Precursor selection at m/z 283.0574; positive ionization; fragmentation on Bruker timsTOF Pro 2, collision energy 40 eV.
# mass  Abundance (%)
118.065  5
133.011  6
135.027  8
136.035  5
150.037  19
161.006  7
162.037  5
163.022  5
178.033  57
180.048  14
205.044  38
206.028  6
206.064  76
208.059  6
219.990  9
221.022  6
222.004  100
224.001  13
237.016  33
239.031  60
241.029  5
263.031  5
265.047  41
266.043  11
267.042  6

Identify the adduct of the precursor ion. [M+H]+. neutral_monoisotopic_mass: 282.0497. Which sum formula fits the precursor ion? C12H15N2O2S2+. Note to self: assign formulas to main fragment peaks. 265.047 C12H13N2OS2+, 239.031 C10H11N2OS2+, 237.016 C10H9N2OS2+, 222.004 C10H8NOS2+, 221.022 C10H9N2S2+, 219.990 C10H6NOS2+, 205.044 C10H9N2OS+. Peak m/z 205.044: C10H9N2OS+. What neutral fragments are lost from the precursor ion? H2O (water) to 265.047. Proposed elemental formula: C12H14N2O2S2. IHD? 7. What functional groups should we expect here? alcohol; thioether; thiophene; pyrimidine. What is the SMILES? O=c1[nH]c(SCCO)nc2sc3c(c12)CCCC3. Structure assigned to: 5-[(2-hydroxyethyl)sulfanyl]-8-thia-4,6-diazatricyclo[7.4.0.0,2,7]trideca-1(9),2(7),5-trien-3-one.
